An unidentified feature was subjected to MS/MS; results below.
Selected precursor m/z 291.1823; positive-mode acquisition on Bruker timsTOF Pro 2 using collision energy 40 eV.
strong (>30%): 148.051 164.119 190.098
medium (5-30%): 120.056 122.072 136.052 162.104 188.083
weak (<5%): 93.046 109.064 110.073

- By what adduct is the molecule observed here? [M+H]+
- Predicted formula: C15H22N4O2
- What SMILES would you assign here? O=C(NCC1CCCO1)Nc1cccnc1N1CCCC1
- Compound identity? 3-[(oxolan-2-yl)methyl]-1-[2-(pyrrolidin-1-yl)pyridin-3-yl]urea
